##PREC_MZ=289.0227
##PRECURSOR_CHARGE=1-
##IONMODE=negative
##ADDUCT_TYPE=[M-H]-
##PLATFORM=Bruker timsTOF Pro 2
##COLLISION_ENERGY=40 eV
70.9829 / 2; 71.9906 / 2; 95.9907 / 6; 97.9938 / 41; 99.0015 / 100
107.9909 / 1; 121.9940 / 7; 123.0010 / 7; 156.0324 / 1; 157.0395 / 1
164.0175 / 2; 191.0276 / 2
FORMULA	C12H10N4OS2
SMILES	c1c[nH]c(SC2CCN(c3sccc3C#N)C2=O)n1
